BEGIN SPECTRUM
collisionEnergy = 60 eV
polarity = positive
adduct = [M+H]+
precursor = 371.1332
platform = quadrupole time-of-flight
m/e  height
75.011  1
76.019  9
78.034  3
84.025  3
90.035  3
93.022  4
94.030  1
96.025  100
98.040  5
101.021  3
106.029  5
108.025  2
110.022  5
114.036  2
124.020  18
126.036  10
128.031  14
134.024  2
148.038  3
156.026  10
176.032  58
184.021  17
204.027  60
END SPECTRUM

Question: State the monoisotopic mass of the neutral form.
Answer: 370.1253
Question: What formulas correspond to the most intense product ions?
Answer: 204.027 C8H5F3NO2+; 184.021 C8H4F2NO2+; 176.032 C7H5F3NO+
Question: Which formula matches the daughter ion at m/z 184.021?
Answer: C8H4F2NO2+
Question: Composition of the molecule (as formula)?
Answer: C16H17F3N4O3
Question: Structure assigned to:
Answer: 3-[4-(3-methyl-1,2,4-oxadiazol-5-yl)piperidine-1-carbonyl]-2-(2,2,2-trifluoroethoxy)pyridine
Question: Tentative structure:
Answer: Cc1noc(C2CCN(C(=O)c3cccnc3OCC(F)(F)F)CC2)n1
